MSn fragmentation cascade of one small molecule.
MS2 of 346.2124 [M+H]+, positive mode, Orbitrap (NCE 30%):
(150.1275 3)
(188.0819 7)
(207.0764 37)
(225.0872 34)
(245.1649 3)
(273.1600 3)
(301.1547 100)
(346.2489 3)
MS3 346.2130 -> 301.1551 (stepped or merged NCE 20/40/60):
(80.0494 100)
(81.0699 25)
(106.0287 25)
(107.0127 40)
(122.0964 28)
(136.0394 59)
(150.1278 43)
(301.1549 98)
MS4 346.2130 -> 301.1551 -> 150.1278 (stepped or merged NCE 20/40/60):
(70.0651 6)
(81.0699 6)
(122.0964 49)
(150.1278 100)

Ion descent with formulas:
C19H28N3O3+ -(C2H7N)-> C17H21N2O3+ -(C7H5NO3)-> C10H16N+
Question: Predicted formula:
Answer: C19H27N3O3
Question: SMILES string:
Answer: CN(C)C(=O)Cn1cccc(C(=O)N2CCCC(C3CCC3)C2)c1=O
